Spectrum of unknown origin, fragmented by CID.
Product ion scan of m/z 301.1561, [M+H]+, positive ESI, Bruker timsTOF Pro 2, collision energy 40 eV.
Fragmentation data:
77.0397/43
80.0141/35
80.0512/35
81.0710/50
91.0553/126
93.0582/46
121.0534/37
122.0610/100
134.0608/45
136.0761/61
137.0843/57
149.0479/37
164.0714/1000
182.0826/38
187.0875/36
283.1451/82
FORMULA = C17H20N2O3
SMILES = COc1ccc(C)cc1NC(=O)c1noc2c1CCCCC2
